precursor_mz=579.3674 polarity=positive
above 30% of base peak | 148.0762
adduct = [2M+H]+
neutral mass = 289.1790
formula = C16H23N3O2
fragments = 148.0762 C9H10NO+
groups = amide; tertiary amine; aniline nitrogen; benzene ring; piperazine; morpholine
smiles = CN(C)c1ccc(C(=O)N2CCN3CCOCC3C2)cc1
instrument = Bruker timsTOF Pro 2
collision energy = 60 eV
ccs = 241.2
